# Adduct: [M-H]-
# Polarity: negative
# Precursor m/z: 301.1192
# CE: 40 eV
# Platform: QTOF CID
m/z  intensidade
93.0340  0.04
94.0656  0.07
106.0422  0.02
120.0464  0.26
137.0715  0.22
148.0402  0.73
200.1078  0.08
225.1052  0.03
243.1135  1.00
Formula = C16H18N2O4
Smiles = Cc1ccc(C(=O)NCc2cccc(OCC(=O)O)c2)n1C
